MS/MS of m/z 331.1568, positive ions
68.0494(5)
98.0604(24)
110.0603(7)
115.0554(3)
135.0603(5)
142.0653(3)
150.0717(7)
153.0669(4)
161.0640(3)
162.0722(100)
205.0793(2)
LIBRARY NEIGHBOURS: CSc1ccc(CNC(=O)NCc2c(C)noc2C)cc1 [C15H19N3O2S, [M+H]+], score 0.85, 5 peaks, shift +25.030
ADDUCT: [M+H]+
CANDIDATE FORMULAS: C17H19FN4O2 (+1.0 ppm), C14H28F2O2S2 (-1.1 ppm), C16H24ClFN2O2 (-4.6 ppm), C19H22O5 (+8.5 ppm), C12H26O10 (-9.3 ppm); 49 CHNOPSFCl formulas within 10 ppm
FORMULA: C17H19FN4O2
SMILES: C(CNC(=O)NCc1c(C)noc1C)c1c[nH]c2cc(F)ccc12
NAME: 3-[(3,5-dimethyl-1,2-oxazol-4-yl)methyl]-1-[2-(6-fluoro-1H-indol-3-yl)ethyl]urea
INSTRUMENT: Bruker timsTOF Pro 2
COLLISION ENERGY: 40 eV
CCS: 165.9
